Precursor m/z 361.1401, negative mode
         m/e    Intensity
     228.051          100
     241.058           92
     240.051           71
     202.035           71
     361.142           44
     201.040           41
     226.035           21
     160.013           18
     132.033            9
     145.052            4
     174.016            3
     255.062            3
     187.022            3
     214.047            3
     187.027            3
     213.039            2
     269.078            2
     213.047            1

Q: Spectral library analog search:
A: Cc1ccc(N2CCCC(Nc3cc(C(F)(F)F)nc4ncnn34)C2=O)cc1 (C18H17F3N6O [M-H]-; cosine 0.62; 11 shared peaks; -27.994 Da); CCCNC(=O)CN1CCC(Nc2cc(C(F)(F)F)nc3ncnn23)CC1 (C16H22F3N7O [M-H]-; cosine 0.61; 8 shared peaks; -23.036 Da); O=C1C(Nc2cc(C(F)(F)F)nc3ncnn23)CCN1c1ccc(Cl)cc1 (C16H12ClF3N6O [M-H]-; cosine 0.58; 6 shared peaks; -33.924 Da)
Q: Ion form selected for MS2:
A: [M-H]-
Q: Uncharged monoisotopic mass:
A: 362.1467
Q: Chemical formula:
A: C17H17F3N6
Q: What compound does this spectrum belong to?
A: 1-methyl-2-phenyl-N-[5-(trifluoromethyl)-[1,2,4]triazolo[1,5-a]pyrimidin-7-yl]pyrrolidin-3-amine
Q: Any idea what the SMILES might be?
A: CN1CCC(Nc2cc(C(F)(F)F)nc3ncnn23)C1c1ccccc1
Q: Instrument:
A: Bruker timsTOF Pro 2
Q: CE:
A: 40 eV
Q: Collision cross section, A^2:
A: 184.1
